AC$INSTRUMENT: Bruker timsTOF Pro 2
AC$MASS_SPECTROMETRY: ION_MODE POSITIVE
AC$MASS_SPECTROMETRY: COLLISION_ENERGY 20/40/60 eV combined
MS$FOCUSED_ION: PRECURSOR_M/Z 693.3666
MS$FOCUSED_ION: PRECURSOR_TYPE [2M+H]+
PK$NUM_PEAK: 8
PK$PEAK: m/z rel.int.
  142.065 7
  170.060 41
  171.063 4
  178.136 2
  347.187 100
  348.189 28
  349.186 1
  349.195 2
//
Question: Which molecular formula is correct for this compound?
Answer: C21H22N4O
Question: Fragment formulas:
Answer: 347.187 C21H23N4O+; 170.060 C11H8NO+; 142.065 C10H8N+
Question: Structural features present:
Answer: amide; benzene ring; pyridine; pyrrolidine
Question: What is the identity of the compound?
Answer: N-{[2-(pyrrolidin-1-yl)pyridin-4-yl]methyl}-2-(quinolin-8-yl)acetamide
Question: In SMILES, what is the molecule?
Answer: O=C(Cc1cccc2cccnc12)NCc1ccnc(N2CCCC2)c1
